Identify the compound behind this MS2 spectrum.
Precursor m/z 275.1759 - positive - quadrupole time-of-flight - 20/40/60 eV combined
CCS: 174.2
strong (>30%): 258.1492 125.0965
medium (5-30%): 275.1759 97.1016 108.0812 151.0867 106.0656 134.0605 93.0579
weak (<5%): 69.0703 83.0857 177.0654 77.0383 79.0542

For [M+H]+ the neutral molecule weighs 275.1759 - 1.0073 = 274.1686.
Searched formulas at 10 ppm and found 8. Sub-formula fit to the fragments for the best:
C16H22N2O2 +1.8 ppm, 100%
C11H23ClN6 +4.9 ppm, 69%
C9H19FN8O +7.4 ppm, 96%
Note: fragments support C16H22N2O2 best. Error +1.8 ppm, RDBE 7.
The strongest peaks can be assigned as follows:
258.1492 C16H20NO2+, loss of ammonia (H3N)
151.0867 C8H11N2O+, loss of C8H12O
134.0605 C8H8NO+, loss of C8H15NO
125.0965 C8H13O+, loss of C8H10N2O
108.0812 C7H10N+, loss of C9H13NO2
106.0656 C7H8N+, loss of C9H15NO2
97.1016 C7H13+, loss of C9H10N2O2
Verdict: Cc1ccc(C(N)=O)cc1NC(=O)C1C(C)(C)C1(C)C (formula C16H22N2O2).
